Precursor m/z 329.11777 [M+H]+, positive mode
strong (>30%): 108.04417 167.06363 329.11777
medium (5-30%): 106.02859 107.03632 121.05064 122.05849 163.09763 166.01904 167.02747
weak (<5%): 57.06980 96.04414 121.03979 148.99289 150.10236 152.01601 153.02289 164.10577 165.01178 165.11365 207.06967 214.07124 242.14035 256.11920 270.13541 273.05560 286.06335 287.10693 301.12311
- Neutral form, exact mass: 328.1106
- what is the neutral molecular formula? C15H16N6OS
- Give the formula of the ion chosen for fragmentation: C15H17N6OS+
- MS2 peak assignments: 301.12311 C14H17N6S+, 286.06335 C12H10N6OS+
- Which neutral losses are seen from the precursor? CO (carbon monoxide) to 301.12311
- Ring/double-bond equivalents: 11
- Canonical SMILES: Cc1occc1-c1nnc2sc(-c3cc(CC(C)C)[nH]n3)nn12
- Instrument: Orbitrap ID-X
- CE: NCE 45%
